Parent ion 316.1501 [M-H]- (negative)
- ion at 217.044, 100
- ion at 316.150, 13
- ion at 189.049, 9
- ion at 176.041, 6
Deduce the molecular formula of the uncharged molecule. C17H23N3OS
Structure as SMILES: Cc1cc2nc(SCC(=O)N3CCCCCC3)[nH]c2cc1C
Which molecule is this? 2-(1-azepanyl)-2-oxoethyl 5,6-dimethyl-1H-benzimidazol-2-yl sulfide
Which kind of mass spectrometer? Orbitrap ID-X
Energy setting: 30% (normalized)
